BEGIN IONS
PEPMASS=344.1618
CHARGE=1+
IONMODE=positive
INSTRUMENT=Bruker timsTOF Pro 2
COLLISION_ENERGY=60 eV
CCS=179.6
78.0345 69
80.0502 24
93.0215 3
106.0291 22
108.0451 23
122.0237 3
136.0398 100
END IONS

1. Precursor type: [M+H]+
2. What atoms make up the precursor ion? C18H22N3O4+
3. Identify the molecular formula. C18H21N3O4
4. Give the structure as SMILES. COC(=O)c1cccn1C1CCN(C(=O)c2cccnc2OC)CC1
